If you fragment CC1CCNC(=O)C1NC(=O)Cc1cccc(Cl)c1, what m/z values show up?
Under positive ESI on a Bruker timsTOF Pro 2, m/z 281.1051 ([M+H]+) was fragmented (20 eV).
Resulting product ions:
- +, below 5%: 125.0157
- ++, 5-30%: 84.0812, 281.1045, 263.0947, 112.0761
- +++, above 30% of base peak: 129.1028
Ion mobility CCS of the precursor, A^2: 161.5
